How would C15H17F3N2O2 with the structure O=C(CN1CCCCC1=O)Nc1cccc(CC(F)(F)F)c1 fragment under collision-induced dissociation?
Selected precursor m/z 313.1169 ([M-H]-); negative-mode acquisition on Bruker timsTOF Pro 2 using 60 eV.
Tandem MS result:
**above 30% of base peak** 134.0408; 154.0473; 174.0536
**below 5%** 98.0608; 231.0750
Collision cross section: 175.4
